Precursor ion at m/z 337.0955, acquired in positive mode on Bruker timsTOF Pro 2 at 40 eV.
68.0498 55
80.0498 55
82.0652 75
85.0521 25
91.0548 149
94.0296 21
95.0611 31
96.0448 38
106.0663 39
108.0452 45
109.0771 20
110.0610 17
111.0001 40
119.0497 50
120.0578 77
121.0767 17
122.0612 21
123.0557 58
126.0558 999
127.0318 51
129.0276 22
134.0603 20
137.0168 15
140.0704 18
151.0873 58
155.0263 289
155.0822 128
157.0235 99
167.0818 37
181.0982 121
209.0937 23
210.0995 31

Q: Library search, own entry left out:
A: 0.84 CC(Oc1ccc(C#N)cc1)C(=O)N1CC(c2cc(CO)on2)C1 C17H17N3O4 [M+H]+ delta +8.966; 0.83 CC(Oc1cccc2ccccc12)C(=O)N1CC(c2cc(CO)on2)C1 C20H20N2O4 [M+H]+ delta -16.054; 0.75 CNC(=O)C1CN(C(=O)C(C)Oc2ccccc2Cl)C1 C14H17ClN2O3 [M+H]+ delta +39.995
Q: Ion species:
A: [M+H]+
Q: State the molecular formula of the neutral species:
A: C16H17ClN2O4
Q: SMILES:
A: CC(Oc1ccccc1Cl)C(=O)N1CC(c2cc(CO)on2)C1
